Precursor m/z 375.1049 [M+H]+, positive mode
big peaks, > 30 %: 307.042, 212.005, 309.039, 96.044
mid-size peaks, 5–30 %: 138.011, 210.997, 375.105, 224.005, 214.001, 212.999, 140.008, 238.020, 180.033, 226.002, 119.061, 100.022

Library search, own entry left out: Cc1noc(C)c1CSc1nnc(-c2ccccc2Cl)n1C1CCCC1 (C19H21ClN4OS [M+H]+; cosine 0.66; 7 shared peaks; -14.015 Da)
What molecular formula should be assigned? C18H19ClN4OS
What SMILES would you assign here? Cc1cc(CSc2nnc(-c3ccccc3Cl)n2C2CCCC2)on1
Title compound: 3-(2-chlorophenyl)-4-cyclopentyl-5-{[(3-methyl-1,2-oxazol-5-yl)methyl]sulfanyl}-4H-1,2,4-triazole
Instrument: Bruker timsTOF Pro 2
Energy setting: stepped 20/40/60 eV
Collision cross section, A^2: 180.7
